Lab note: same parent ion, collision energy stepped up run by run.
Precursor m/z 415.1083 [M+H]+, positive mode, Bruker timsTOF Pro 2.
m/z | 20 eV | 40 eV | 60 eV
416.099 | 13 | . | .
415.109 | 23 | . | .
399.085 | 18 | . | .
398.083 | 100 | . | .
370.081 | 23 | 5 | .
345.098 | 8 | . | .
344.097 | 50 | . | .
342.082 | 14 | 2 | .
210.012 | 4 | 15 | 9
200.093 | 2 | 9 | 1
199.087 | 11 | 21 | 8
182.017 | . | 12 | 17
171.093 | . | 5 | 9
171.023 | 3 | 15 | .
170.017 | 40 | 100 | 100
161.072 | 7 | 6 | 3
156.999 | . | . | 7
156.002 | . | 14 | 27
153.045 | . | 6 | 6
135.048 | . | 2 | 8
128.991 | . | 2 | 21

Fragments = 398.083 C19H14ClFN5O2+; 342.082 C18H14ClFN3O+; 128.991 C6H3ClF+
Formula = C19H16ClFN6O2
Smiles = c1(C(=O)Nc2ccc3c(c2)N(C(N)=O)CC3)nnn(-c2ccc(Cl)cc2F)c1C
